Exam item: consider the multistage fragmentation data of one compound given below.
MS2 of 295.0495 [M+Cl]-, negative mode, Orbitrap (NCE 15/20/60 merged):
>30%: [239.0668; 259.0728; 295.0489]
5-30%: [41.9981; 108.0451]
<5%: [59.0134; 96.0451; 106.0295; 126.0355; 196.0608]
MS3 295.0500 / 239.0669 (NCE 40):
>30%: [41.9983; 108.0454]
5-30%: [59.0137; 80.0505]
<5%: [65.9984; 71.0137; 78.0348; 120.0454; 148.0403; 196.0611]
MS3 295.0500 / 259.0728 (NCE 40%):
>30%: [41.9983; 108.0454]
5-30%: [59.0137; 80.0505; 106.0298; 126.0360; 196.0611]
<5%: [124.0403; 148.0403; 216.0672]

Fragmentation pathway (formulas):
C10H13ClFN2O5-, minus ClFH2 gives C10H11N2O5-
C10H13ClFN2O5-, minus ClH gives C10H12FN2O5-
FORMULA	C10H13FN2O5
SMILES	C1(O)C(CO)OC(n2ccc(=O)[nH]c2=O)C1(C)F
